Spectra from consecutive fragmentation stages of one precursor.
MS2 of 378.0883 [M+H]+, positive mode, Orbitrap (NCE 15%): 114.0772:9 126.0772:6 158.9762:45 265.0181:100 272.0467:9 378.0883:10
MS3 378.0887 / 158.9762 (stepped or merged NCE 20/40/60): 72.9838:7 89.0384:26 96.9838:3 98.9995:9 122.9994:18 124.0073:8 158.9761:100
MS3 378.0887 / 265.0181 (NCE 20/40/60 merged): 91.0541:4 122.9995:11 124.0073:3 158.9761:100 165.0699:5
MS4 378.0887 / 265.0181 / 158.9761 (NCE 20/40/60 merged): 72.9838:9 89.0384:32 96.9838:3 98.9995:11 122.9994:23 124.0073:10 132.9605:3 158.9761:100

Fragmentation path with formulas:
C17H18Cl2N5O+, minus C10H13N5O gives C7H5Cl2+
C17H18Cl2N5O+, minus C3H7N5 gives C14H11Cl2O+, minus C7H6O gives C7H5Cl2+
- Proposed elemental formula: C17H17Cl2N5O
- Best-matching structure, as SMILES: CCn1nnc(NCc2ccccc2OCc2ccc(Cl)cc2Cl)n1
